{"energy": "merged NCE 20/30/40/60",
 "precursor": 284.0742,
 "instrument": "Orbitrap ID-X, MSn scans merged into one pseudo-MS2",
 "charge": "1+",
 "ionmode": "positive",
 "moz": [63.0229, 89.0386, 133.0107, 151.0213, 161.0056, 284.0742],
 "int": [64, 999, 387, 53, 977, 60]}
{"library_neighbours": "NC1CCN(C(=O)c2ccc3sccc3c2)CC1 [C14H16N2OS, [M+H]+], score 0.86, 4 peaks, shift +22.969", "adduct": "[M+H-H2O]+", "candidate_formulas": "C14H9F2N5O (-0.1 ppm), C16H15NO3S (+0.7 ppm), C10H21Cl2N3OS (-2.5 ppm), C17H8FN5 (+3.7 ppm), C10H16N5O2PS (+4.2 ppm); 22 CHNOPSFCl formulas within 5 ppm", "formula": "C16H15NO3S", "fragments": "161.0056 C9H5OS+, 133.0107 C8H5S+, 89.0386 C7H5+, 63.0229 C5H3+", "rdbe": "10", "smiles": "CC(O)(CNC(=O)c1cc2ccccc2s1)c1ccco1"}
